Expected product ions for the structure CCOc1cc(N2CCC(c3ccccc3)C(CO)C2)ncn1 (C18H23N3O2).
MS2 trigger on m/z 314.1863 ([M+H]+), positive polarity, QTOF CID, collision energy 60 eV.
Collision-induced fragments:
mz = 91.0548,124.0517,115.0547,117.0704,129.0697,138.0668,128.0624,95.0246,79.0295,164.0824,123.0559,105.0704,142.0776,68.0137,141.0710,150.0664
I(rel) = 1.00,0.95,0.81,0.69,0.56,0.47,0.35,0.31,0.20,0.19,0.19,0.16,0.15,0.14,0.13,0.13
annotation = C7H7+,C5H6N3O+,C9H7+,C9H9+,C10H9+,C6H8N3O+,C10H8+,C4H3N2O+,C4H3N2+,C8H10N3O+,C6H7N2O+,C8H9+,C11H10+,-,C11H9+,C7H8N3O+
Collision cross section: 177.1
